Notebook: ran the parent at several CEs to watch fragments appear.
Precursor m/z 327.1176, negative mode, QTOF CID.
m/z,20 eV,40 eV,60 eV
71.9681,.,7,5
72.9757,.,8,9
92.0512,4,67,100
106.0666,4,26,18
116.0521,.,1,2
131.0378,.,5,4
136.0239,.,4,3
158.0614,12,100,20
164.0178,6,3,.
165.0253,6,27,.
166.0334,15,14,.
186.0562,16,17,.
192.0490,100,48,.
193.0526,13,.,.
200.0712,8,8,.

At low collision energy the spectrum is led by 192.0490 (C10H10NOS-); at high energy, 92.0512 (C6H6N-) takes over.
- PRECURSOR_TYPE: [M-H]-
- Neutral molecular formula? C18H20N2O2S
- Structure, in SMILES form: Cc1ccccc1NC(=O)C(C)SCC(=O)Nc1ccccc1
